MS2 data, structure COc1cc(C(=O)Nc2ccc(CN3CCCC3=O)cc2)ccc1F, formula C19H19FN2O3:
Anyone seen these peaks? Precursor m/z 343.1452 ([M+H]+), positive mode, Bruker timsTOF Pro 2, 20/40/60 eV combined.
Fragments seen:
153.035	999
258.093	473
98.060	304
125.040	229
95.029	94
77.039	68
110.017	55
70.066	42
CCS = 189.9
